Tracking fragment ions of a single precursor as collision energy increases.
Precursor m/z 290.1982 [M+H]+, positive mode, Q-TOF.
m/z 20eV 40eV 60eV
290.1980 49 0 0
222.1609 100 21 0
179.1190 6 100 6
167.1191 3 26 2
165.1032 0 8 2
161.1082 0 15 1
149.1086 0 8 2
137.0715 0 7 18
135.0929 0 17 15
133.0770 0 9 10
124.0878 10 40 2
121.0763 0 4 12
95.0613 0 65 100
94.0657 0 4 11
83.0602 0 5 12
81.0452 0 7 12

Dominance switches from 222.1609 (C12H20N3O+) to 95.0613 (C5H7N2+) across the collision energy range.
1. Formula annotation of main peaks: 222.1609 C12H20N3O+; 179.1190 C10H15N2O+; 167.1191 C9H15N2O+; 161.1082 C10H13N2+; 137.0715 C7H9N2O+; 135.0929 C8H11N2+; 133.0770 C8H9N2+; 124.0878 C6H10N3+
2. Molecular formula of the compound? C15H23N5O
3. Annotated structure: Cn1nccc1C1OCCCC1CNCCn1ccnc1
4. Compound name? [2-(1H-imidazol-1-yl)ethyl]({[(2R,3S)-2-(1-methyl-1H-pyrazol-5-yl)oxan-3-yl]methyl})amine
